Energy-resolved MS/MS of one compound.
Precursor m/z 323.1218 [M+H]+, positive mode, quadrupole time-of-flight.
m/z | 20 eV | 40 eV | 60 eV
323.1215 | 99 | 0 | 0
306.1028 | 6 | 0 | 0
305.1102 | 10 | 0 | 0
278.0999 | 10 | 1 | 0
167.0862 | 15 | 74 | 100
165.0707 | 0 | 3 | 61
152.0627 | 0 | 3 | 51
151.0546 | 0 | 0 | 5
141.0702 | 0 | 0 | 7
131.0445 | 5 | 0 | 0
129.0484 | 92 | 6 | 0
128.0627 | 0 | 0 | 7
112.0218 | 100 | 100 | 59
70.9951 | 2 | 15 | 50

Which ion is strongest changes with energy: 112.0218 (C5H6NS+) at the low end, 167.0862 (C13H11+) at the high end.
1. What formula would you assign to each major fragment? 167.0862 C13H11+, 165.0707 C13H9+, 152.0627 C12H8+, 129.0484 C5H9N2S+, 112.0218 C5H6NS+
2. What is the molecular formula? C19H18N2OS
3. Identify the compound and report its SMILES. Cc1nc(CNC(=O)Cc2ccc(-c3ccccc3)cc2)cs1
